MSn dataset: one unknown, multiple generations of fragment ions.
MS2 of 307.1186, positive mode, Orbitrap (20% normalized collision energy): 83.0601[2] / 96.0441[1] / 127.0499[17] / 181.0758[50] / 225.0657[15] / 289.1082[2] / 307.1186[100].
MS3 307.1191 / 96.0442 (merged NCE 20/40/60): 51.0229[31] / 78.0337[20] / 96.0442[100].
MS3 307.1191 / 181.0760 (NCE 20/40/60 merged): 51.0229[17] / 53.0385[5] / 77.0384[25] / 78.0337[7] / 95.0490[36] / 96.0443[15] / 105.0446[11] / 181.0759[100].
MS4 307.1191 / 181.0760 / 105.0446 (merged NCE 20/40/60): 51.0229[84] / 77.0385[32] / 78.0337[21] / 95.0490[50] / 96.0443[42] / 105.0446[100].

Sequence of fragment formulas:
C17H15N4O2+, minus C5H6N2O2 gives C12H9N2+, minus C6H4 gives C6H5N2+
{"adduct": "[M+H]+", "formula": "C17H14N4O2", "smiles": "Cn1ccnc1C(=O)c1ccc(NC(=O)c2ccccn2)cc1", "name": "N-{4-[(1-methyl-1H-imidazol-2-yl)carbonyl]phenyl}pyridine-2-carboxamide"}
